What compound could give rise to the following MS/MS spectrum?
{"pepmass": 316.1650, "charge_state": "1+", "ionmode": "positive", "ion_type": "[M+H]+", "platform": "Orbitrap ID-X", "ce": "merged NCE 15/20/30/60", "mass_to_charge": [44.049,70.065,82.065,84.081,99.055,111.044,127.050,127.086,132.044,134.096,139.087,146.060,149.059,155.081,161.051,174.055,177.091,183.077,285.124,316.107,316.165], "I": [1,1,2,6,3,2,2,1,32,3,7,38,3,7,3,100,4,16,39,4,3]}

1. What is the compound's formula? C17H21N3O3
2. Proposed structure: CNC(=O)C1CCCCN1C(=O)CCc1nc2ccccc2o1
